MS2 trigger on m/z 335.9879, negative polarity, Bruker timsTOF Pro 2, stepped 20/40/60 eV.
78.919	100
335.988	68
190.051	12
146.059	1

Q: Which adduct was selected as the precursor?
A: [M-H]-
Q: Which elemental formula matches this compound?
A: C14H12BrNO4
Q: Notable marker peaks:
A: 78.919 = bromide
Q: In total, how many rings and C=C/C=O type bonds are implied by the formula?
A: 9
Q: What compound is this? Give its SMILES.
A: O=C(O)CCc1ccc(NC(=O)c2coc(Br)c2)cc1
